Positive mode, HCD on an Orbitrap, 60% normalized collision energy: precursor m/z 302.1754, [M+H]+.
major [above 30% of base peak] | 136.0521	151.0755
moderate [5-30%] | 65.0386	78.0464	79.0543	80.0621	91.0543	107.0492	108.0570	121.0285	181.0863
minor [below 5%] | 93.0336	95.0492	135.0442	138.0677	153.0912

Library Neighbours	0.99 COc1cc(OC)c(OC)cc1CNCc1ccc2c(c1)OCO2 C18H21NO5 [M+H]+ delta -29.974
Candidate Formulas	C18H23NO3 (+1.1 ppm), C15H24FNO4 (-2.7 ppm), C13H24ClN5O (+3.9 ppm), C12H24N5O2P (+4.5 ppm); 11 CHNOPSFCl formulas within 5 ppm
Formula	C18H23NO3
Fragments	181.0863 C10H13O3+; 151.0755 C9H11O2+; 136.0521 C8H8O2+; 121.0285 C7H5O2+; 108.0570 C7H8O+
Diagnostic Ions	107.0492 = hydroxybenzyl, 91.0543 = benzyl/tropylium
Smiles	COc1cc(OC)c(OC)cc1CNC(C)c1ccccc1
Name	1-phenyl-N-(2,4,5-trimethoxybenzyl)ethanamine
